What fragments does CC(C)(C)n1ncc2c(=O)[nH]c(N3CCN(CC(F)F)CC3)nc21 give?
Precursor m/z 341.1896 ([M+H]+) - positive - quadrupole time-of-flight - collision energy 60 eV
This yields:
- DOMINANT: 135.031 [C5H3N4O+] / 161.046 [C7H5N4O+] / 178.073 [C7H8N5O+] / 204.089 [C9H10N5O+]
- INTERMEDIATE: 88.056 [C4H7FN+] / 108.062 [C4H8F2N+] / 110.035 / 122.072 / 134.036 / 136.052 / 148.087 / 176.058 [C7H6N5O+]
Ion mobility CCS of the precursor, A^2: 182.1
